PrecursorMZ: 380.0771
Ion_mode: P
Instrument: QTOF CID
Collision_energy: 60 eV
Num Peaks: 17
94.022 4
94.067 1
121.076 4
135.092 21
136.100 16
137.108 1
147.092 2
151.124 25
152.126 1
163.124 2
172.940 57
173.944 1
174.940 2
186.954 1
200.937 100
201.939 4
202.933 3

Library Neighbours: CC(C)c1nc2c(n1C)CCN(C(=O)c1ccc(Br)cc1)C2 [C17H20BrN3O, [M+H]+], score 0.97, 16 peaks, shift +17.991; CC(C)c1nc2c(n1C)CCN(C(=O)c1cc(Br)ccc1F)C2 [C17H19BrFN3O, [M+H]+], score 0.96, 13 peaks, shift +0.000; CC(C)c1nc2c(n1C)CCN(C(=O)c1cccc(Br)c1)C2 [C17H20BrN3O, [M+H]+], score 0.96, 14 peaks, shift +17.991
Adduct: [M+H]+
Formula: C17H19BrFN3O
Fragments: 172.940 C6H3BrF+; 136.100 C8H12N2+; 135.092 C8H11N2+; 121.076 C7H9N2+; 94.022 C6H3F+
Smiles: CC(C)c1nc2c(n1C)CCN(C(=O)c1ccc(Br)c(F)c1)C2
Name: 5-(4-bromo-3-fluorobenzoyl)-1-methyl-2-(propan-2-yl)-1H,4H,5H,6H,7H-imidazo[4,5-c]pyridine
